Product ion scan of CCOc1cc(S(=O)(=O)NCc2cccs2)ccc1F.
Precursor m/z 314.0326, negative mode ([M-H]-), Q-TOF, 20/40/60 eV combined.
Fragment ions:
over 30%: 314.0336 | 5 to 30%: 64.9705; 82.9962; 110.0178; 126.0126; 139.0568; 173.9703; 203.0185; 220.0245; 284.9942 | up to 5%: 138.0358
CCS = 170.2
